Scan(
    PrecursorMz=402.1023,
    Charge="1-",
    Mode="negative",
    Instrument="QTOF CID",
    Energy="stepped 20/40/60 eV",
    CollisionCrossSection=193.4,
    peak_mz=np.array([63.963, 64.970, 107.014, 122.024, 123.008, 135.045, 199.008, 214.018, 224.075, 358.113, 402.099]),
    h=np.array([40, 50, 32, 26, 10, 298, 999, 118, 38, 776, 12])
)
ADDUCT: [M-H]-
NEUTRAL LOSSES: CO2 (carbon dioxide) to 358.113
FORMULA: C20H21NO6S
SMILES: O=C(O)C1(c2ccccc2)CCN(S(=O)(=O)c2ccc3c(c2)OCCO3)CC1
NAME: 1-(2,3-dihydro-1,4-benzodioxine-6-sulfonyl)-4-phenylpiperidine-4-carboxylic acid
